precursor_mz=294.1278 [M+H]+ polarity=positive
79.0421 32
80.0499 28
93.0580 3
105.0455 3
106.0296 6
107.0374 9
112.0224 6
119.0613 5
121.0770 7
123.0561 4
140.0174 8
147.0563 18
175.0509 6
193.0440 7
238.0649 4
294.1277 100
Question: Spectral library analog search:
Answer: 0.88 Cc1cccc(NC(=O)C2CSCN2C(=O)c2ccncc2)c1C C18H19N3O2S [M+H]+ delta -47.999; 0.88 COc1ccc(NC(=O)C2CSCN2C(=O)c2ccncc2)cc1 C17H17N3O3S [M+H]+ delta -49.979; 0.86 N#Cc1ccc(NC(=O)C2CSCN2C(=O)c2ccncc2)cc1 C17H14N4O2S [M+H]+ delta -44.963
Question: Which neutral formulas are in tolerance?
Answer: C14H19N3O2S (+2.5 ppm), C11H17F6NO (-3.1 ppm), C16H17F2NO2 (-7.5 ppm); 27 CHNOPSFCl formulas within 10 ppm
Question: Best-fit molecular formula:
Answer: C14H19N3O2S
Question: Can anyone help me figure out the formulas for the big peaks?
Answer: 193.0440 C9H9N2OS+, 175.0509 C9H7N2O2+, 147.0563 C8H7N2O+, 121.0770 C7H9N2+, 107.0374 C6H5NO+, 106.0296 C6H4NO+, 80.0499 C5H6N+, 79.0421 C5H5N+
Question: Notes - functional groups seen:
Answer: amide, thioether, pyridine
Question: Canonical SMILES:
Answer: CC(C)(C)NC(=O)C1CSCN1C(=O)c1ccncc1
Question: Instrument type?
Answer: Bruker timsTOF Pro 2
Question: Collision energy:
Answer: stepped 20/40/60 eV
Question: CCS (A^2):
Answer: 173.1
